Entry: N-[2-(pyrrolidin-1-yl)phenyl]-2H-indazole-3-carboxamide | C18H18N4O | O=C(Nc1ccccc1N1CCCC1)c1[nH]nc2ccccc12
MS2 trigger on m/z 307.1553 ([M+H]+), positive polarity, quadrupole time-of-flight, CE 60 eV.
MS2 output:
145.040; 100 | 90.034; 66 | 117.045; 36
131.061; 22 | 119.061; 20 | 89.039; 17
77.039; 10 | 104.050; 10
